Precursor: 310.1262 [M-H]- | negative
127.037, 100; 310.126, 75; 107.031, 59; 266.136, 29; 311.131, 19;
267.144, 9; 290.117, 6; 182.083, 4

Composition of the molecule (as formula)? C16H19F2NO3
Key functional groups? carboxylic acid, amide, benzene ring, piperidine, aryl fluoride
Candidate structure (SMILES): Cc1cc(F)c(C(=O)N2CCCCC2CCC(=O)O)cc1F
Instrument: Bruker timsTOF Pro 2
CE: stepped 20/40/60 eV
CCS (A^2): 178.1
